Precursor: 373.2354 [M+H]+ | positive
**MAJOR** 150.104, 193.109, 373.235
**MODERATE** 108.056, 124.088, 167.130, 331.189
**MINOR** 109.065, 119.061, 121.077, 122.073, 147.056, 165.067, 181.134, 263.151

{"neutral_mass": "372.2274", "formula": "C19H28N6O2", "fragments": "193.109 C9H13N4O+, 150.104 C8H12N3+, 124.088 C6H10N3+", "smiles": "CC(NC(=O)C1CCOC1c1ccnn1C(C)C)c1nnc2n1CCCC2", "instrument": "Bruker timsTOF Pro 2", "collision_energy": "20/40/60 eV combined", "ccs": "188.2"}
